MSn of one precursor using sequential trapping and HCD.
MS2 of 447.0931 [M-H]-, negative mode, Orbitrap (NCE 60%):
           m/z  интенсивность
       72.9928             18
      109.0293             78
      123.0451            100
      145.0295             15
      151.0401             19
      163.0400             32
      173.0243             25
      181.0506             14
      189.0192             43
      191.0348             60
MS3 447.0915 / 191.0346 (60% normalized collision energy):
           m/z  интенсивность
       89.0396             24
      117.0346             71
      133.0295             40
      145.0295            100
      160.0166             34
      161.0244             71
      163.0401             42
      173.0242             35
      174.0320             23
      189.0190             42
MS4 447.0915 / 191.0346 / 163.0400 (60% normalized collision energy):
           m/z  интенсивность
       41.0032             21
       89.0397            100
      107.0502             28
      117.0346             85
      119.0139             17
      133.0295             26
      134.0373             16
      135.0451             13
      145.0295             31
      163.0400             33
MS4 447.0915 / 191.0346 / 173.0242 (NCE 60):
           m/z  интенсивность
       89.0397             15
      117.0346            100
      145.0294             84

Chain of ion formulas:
C21H19O11-, minus C11H12O7 gives C10H7O4-, minus CO gives C9H7O3-
C21H19O11-, minus C11H12O7 gives C10H7O4-, minus H2O gives C10H5O3-
1. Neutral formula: C21H20O11
2. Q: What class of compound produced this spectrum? Hydroxycinnamic acids and derivatives
3. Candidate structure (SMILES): c1(O)cc(CC(O)(C(=O)O)C(OC(=O)C=Cc2ccc(OC)c(O)c2)C(=O)O)ccc1O
4. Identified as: Cimicifugic acid B
5. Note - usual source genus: Actaea
